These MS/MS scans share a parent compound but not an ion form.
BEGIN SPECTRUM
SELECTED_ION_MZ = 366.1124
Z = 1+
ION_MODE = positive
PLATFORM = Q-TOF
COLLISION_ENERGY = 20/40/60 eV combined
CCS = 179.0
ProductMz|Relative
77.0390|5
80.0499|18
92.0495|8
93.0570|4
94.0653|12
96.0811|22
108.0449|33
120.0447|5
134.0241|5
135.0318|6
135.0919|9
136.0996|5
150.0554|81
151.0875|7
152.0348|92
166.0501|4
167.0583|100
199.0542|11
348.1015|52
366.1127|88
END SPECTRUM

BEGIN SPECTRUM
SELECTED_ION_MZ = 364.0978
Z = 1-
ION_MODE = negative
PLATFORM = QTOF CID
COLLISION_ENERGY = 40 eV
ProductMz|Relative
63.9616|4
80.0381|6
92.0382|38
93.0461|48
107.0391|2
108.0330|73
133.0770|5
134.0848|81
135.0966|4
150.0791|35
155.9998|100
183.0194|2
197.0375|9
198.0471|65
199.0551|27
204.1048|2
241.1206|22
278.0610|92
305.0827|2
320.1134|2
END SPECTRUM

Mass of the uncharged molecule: 365.1051 from 366.1124 as [M+H]+, 365.1051 from 364.0978 as [M-H]-.
Provide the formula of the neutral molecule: C16H19N3O5S. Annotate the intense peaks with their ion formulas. from the [M+H]+ precursor, 348.1015 C16H18N3O4S+, 152.0348 C7H6NO3+, 150.0554 C8H8NO2+, 108.0449 C6H6NO+, 96.0811 C6H10N+. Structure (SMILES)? COc1ccc(NS(=O)(=O)c2cn3c(n2)CCCC3C)cc1C(=O)O.
